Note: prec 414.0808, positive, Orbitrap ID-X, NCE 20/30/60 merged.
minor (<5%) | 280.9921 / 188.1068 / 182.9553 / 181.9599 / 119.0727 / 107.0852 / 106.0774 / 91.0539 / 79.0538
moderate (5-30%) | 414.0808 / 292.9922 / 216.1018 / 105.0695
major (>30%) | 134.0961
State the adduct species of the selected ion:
[M+H]+
Write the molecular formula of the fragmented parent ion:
C20H21BrN3O2+
Fragment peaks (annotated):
292.9922 C12H10BrN2O2+; 280.9921 C11H10BrN2O2+; 216.1018 C13H14NO2+; 181.9599 C7H5BrN+; 134.0961 C9H12N+; 105.0695 C8H9+
Candidate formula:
C20H20BrN3O2
Rings/DBs:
12
Give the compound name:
N'-[(E)-(4-bromophenyl)methylidene]-1-(2,4-dimethylphenyl)-5-oxopyrrolidine-3-carbohydrazide
SMILES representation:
Cc1ccc(N2CC(C(=O)NN=Cc3ccc(Br)cc3)CC2=O)c(C)c1
